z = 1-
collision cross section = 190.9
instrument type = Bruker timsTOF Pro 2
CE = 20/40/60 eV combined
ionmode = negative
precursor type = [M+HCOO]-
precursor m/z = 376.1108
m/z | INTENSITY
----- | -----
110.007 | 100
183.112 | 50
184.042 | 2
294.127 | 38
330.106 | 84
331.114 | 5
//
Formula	C14H22ClN3O2S
Name	3-[(5-chlorothiophen-2-yl)methyl]-1-[2-hydroxy-3-(piperidin-1-yl)propyl]urea
Smiles	O=C(NCc1ccc(Cl)s1)NCC(O)CN1CCCCC1
